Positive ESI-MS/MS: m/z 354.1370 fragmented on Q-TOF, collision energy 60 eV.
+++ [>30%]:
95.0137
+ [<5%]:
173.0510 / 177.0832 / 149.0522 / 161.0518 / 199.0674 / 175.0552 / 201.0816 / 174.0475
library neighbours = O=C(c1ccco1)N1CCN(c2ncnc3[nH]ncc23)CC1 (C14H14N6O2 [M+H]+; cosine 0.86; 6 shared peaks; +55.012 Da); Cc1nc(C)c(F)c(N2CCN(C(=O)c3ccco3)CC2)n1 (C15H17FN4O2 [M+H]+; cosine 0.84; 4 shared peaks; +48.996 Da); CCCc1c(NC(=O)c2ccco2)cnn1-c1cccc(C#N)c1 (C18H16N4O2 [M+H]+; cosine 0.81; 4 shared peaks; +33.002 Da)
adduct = [M+H]+
formula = C18H16FN5O2
precursor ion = C18H17FN5O2+
fragments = 95.0137 C5H3O2+
smiles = N#Cc1c(CCCNC(=O)c2ccoc2)nn(-c2ccc(F)cc2)c1N
